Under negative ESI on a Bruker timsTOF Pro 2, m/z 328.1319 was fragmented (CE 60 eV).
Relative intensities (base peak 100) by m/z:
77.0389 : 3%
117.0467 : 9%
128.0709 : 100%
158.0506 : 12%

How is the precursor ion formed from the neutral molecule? [M-H]-. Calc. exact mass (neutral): 329.1376. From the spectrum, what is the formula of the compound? C17H19N3O4. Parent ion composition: C17H18N3O4-. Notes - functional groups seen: carboxylic acid, amide, benzene ring, piperidine. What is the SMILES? O=C(O)C1CCN(C(=O)CCc2nc(-c3ccccc3)no2)CC1.
